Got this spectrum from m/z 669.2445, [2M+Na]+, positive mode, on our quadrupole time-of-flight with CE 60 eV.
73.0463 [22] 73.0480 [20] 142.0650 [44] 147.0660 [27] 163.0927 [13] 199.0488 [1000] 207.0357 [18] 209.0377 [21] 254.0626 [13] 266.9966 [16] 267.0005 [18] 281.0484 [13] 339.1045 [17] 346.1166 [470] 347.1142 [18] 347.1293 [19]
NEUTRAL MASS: 323.1270
FORMULA: C18H17N3O3
PRECURSOR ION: C36H34N6NaO6+
FRAGMENTS: 346.1166 C18H17N3NaO3+
SMILES: Cc1ccc2[nH]nc(C(=O)NC(Cc3ccccc3)C(=O)O)c2c1
NAME: (2S)-2-[(5-methyl-1H-indazol-3-yl)formamido]-3-phenylpropanoic acid
